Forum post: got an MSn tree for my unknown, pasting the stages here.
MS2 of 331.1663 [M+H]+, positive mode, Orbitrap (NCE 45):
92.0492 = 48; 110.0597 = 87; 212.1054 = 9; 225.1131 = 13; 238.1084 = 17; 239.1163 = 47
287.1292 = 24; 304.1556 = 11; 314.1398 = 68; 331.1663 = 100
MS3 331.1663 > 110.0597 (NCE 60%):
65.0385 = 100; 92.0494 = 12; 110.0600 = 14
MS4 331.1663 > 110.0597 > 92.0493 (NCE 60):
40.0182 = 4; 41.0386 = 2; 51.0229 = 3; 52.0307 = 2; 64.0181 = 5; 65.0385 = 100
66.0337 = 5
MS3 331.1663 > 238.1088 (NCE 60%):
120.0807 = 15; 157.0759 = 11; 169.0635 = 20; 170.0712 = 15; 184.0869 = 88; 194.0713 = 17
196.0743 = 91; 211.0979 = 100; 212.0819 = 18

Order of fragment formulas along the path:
C19H19N6+ -(C6H7N)-> C13H12N5+
Formula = C19H18N6
Smiles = c1(CNc2ncnc3c2cnn3-c2ccc(C)c(C)c2)ccccn1
